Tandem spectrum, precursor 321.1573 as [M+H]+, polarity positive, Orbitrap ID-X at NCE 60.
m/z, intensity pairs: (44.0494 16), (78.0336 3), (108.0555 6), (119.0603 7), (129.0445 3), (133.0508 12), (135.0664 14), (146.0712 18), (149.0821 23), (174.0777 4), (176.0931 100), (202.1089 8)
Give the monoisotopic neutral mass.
320.1498
Precursor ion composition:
C16H17N8+
What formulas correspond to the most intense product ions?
176.0931 C8H10N5+, 146.0712 C8H8N3+, 44.0494 C2H6N+
Ion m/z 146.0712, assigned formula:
C8H8N3+
What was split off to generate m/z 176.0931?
C8H7N3
Empirical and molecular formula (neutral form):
C16H16N8
Sum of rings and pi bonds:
13
Which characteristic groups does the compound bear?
aniline nitrogen; nitrile; pyridine; piperazine; imidazole; pyrimidine
Structural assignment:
Cn1cnc2c(N3CCN(c4cnccc4C#N)CC3)ncnc21
Best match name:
3-[4-(9-methyl-9H-purin-6-yl)piperazin-1-yl]pyridine-4-carbonitrile
